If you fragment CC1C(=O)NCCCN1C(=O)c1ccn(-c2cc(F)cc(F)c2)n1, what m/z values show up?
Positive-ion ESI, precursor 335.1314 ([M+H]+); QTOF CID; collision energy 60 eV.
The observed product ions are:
big peaks: m/z 207.037
mid-size peaks: m/z 132.025,152.031,159.036,178.035,206.053
small peaks: m/z 113.020,125.020
